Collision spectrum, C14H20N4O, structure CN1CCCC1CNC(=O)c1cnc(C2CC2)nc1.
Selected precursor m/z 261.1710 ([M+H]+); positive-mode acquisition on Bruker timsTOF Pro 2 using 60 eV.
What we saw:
above 30% of base peak at m/z 119.061 [C7H7N2+] / 118.053 [C7H6N2+] / 98.097 [C6H12N+] / 92.050 [C6H6N+] / 84.081 [C5H10N+] / 70.065 [C4H8N+].
5-30% at m/z 96.081 [C6H10N+] / 93.045 [C5H5N2+] / 82.066 [C5H8N+] / 78.033 [C5H4N+] / 68.049 [C4H6N+] / 65.038 [C5H5+].
below 5% at m/z 147.055 [C8H7N2O+] / 117.044 [C7H5N2+] / 102.034 [C7H4N+] / 91.042 [C6H5N+] / 83.073 [C5H9N+] / 81.058 [C5H7N+] / 66.035 [C4H4N+].
Collision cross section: 167.5
